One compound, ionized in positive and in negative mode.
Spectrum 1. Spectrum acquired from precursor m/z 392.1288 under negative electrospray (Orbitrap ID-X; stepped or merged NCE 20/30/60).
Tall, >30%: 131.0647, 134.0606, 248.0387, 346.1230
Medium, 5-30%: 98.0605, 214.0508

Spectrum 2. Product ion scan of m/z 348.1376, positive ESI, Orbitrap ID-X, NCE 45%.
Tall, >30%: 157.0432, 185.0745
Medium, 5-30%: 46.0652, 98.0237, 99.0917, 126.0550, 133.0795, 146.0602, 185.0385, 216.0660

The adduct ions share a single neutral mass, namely 347.1306 from 392.1288 as [M+HCOO]-; 347.1303 from 348.1376 as [M+H]+.
Suggest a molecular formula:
C17H21N3O3S
Identify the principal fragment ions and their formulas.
from the [M+HCOO]- precursor, 346.1230 C17H20N3O3S-; 248.0387 C12H10NO3S-; 214.0508 C12H8NO3-; 134.0606 C8H8NO-; 131.0647 C5H11N2S-
Give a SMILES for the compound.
CCN=C1SC(CC(=O)Nc2ccc(C(C)=O)cc2)C(=O)N1CC
